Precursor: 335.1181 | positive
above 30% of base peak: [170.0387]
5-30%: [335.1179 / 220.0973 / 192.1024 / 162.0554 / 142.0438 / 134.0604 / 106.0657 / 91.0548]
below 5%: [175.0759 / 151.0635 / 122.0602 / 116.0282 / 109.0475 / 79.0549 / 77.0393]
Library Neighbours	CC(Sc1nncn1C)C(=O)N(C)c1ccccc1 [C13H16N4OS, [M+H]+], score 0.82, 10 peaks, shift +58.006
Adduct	[M+H]+
Formula	C15H18N4O3S
Precursor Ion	C15H19N4O3S+
Smiles	CC(Sc1nncn1C)C(=O)Nc1ccc2c(c1)OCCCO2
Instrument	Bruker timsTOF Pro 2
Collision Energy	20/40/60 eV combined
Ccs	183.2
